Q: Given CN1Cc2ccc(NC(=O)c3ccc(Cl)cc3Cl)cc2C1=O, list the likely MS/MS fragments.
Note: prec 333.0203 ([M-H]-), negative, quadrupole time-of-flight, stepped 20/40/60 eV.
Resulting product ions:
144.9614; 176 | 172.0278; 115 | 187.0512; 999 | 333.0207; 824
